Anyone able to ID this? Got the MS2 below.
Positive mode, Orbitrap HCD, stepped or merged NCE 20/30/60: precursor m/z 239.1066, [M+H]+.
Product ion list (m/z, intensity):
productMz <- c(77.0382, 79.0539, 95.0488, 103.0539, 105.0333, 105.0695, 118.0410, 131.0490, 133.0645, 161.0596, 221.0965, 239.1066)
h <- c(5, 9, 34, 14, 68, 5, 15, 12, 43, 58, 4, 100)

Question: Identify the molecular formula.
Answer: C16H14O2
Question: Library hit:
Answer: 4-Methoxychalcone
Question: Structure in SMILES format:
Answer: COc1ccc(C=CC(=O)c2ccccc2)cc1
Question: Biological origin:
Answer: Ficus lyrata
